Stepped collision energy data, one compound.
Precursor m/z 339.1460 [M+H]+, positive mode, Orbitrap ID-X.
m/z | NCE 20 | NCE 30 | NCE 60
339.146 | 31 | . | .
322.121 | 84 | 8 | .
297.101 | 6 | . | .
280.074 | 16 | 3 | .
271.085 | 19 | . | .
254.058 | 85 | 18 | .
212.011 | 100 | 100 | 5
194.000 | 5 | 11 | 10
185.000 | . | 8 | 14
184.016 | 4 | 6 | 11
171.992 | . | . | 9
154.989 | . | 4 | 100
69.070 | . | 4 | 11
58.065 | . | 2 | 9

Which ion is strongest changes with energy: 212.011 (C9H7ClNO3+) at the low end, 154.989 (C7H4ClO2+) at the high end.
FRAGMENTS	322.121 C17H21ClNO3+; 280.074 C14H15ClNO3+; 271.085 C12H16ClN2O3+; 254.058 C12H13ClNO3+; 212.011 C9H7ClNO3+; 194.000 C9H5ClNO2+; 184.016 C8H7ClNO2+; 154.989 C7H4ClO2+
FORMULA	C17H23ClN2O3
SMILES	CC(C)N(C(=O)COc1ccc(Cl)cc1C(N)=O)C1CCCC1
